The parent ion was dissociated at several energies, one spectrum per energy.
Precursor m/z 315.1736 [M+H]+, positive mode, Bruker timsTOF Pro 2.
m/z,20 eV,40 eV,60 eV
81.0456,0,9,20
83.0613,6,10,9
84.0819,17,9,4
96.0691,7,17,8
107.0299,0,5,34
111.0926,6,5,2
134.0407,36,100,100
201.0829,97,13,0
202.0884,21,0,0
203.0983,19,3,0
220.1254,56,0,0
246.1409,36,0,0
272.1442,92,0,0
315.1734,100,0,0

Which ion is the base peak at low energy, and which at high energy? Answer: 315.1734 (C16H20FN6+) and 134.0407 (C8H5FN+), respectively.
- Peak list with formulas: 272.1442 C15H17FN4+, 246.1409 C14H17FN3+, 220.1254 C12H15FN3+, 203.0983 C12H12FN2+, 201.0829 C12H10FN2+, 134.0407 C8H5FN+, 107.0299 C7H4F+, 84.0819 C5H10N+
- Determine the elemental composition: C16H19FN6
- In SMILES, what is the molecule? CN(C)C1CN(Cc2ccc(C#N)cc2F)CC1n1ccnn1
